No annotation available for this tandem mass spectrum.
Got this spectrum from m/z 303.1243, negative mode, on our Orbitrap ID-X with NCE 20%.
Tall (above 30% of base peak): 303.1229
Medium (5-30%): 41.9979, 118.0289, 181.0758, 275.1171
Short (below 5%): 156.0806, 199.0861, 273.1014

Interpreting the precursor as [M-H]- gives M = 303.1243 + 1.0073, i.e. 304.1316 Da.
We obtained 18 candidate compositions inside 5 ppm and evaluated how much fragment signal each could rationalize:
C8H14F2N10O -1.4 ppm, 100%
C18H16N4O -2.7 ppm, 100%
C10H18ClFN8 -3.7 ppm, 69%
Equal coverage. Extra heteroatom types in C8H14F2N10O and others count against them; C18H16N4O stands (-2.7 ppm, RDBE 13).
Product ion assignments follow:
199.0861 C12H11N2O-, loss of C6H4N2
181.0758 C12H9N2-, loss of C6H6N2O
156.0806 C11H10N-, loss of C7H5N3O
41.9979 CNO-, loss of C17H15N3; cyanate
Substructures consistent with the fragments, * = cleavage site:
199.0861 *NC(=O)c1cc2cc(C)ccc2nc1C
156.0806 *c1cc2cc(C)ccc2nc1C
Compound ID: 2,6-dimethyl-N'-(3-pyridinylmethylene)-3-quinolinecarbohydrazide; molecular formula C18H16N4O; SMILES c1ccc(C=NNC(=O)c2cc3cc(C)ccc3nc2C)cn1
